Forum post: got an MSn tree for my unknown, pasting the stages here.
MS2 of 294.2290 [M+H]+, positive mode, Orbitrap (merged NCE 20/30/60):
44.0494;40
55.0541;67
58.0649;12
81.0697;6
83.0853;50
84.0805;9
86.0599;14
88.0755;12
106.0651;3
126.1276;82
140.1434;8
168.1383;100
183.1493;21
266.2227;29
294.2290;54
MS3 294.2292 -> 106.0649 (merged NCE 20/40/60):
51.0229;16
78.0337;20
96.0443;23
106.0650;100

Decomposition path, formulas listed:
C15H28N5O+ -(C8H20N4O)-> C7H8N+
FORMULA	C15H27N5O
SMILES	CCN(C(=O)Cn1nnnc1C(C)(C)C)C1CCCCC1
